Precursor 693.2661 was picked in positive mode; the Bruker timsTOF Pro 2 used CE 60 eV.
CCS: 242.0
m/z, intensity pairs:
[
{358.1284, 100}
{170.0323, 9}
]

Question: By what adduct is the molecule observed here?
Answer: [2M+Na]+
Question: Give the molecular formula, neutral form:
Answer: C18H17N5O2
Question: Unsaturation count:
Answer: 13
Question: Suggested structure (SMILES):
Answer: C(c1cc(=O)n2nccc2[nH]1)N1CCOC(c2cccc(C#N)c2)C1
